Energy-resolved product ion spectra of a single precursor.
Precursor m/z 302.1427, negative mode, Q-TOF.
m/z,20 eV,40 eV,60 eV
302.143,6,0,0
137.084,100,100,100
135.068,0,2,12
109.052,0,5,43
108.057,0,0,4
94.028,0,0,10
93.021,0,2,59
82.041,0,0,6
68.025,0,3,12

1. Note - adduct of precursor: [M-H]-
2. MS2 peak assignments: 137.084 C6H9N4-, 135.068 C6H7N4-, 109.052 C4H5N4-, 94.028 C5H4NO-, 93.021 C3HN4-, 68.025 C2H2N3-
3. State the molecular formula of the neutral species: C15H18FN5O
4. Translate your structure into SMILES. C(=O)(NCCc1ccc(F)cc1)N1CCCC1c1nc[nH]n1
5. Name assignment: (2R)-N-[2-(4-fluorophenyl)ethyl]-2-(1H-1,2,4-triazol-3-yl)pyrrolidine-1-carboxamide
